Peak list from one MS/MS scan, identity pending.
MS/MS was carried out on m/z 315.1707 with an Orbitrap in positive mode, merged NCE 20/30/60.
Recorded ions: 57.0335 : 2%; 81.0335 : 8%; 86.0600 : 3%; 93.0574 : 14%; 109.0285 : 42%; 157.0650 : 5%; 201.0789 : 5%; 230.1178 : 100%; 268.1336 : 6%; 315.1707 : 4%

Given [M+H]+, one obtains M = 315.1707 - 1.0073 = 314.1634 Da.
19 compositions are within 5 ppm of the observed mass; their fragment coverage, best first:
C18H22N2O3 +1.2 ppm, 100%
C12H23N6O2P +4.5 ppm, 94%
C13H23ClN6O +3.9 ppm, 72%
C8H20F2N8O3 +2.5 ppm, 70%
The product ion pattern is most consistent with C18H22N2O3 (mass error +1.2 ppm, RDBE 9).
How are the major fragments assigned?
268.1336 C17H18NO2+, loss of CH5NO
230.1178 C14H16NO2+, loss of C4H7NO
201.0789 C12H11NO2+, loss of C6H12NO
157.0650 C11H9O+, loss of C7H14N2O2
109.0285 C6H5O2+, loss of C12H18N2O
93.0574 C6H7N+, loss of C12H16NO3
81.0335 C5H5O+, loss of C13H18N2O2
Solution: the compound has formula C18H22N2O3 and SMILES CCOc1ccc(Oc2ccc(NC(=O)C(C)CN)cc2)cc1.
